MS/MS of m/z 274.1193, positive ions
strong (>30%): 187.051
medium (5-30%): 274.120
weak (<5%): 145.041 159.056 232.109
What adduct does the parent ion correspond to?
[M+H]+
What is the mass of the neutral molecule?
273.1113
What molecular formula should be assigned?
C14H15N3O3
Peak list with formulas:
187.051 C10H7N2O2+
Functional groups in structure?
amide, benzene ring, morpholine
Write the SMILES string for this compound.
Cc1nc(-c2cccc(C(=O)N3CCOCC3)c2)no1
Compound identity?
4-[3-(5-methyl-1,2,4-oxadiazol-3-yl)benzoyl]morpholine
MS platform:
Bruker timsTOF Pro 2
CE:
20 eV
Collision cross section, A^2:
164.7
